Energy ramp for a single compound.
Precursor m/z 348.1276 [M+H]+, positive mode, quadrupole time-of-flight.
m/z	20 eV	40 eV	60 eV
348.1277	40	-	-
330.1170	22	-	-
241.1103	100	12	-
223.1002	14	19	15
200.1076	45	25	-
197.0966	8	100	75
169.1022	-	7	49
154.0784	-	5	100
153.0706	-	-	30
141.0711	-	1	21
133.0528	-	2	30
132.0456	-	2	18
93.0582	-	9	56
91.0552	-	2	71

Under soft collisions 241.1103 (C15H15NO2+) leads; under hard collisions 154.0784 (C12H10+) leads.
Interpreted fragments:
330.1170 C18H20NO3S+, 241.1103 C15H15NO2+, 200.1076 C13H14NO+, 154.0784 C12H10+, 153.0706 C12H9+, 141.0711 C11H9+, 133.0528 C8H7NO+, 132.0456 C8H6NO+
Identify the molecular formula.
C18H21NO4S
Give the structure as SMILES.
Cc1cccc(Oc2ccc(NC(=O)CS(=O)(=O)C(C)C)cc2)c1
